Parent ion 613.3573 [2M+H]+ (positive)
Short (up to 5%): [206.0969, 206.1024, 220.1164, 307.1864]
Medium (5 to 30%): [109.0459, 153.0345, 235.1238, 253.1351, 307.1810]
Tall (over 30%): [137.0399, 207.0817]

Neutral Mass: 306.1744
Formula: C17H23FN2O2
Precursor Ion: C34H47F2N4O4+
Smiles: NCC1CCN(C(=O)c2ccc(F)c(COCC3CC3)c2)C1
Name: 1-(1-{3-[(cyclopropylmethoxy)methyl]-4-fluorobenzoyl}pyrrolidin-3-yl)methanamine
Instrument: Bruker timsTOF Pro 2
Collision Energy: 60 eV
Ccs: 239.9
